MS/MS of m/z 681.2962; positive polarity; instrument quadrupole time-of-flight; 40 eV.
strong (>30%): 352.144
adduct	[2M+Na]+
formula	C18H20FN3O2
fragments	352.144 C18H20FN3NaO2+
rdbe	10
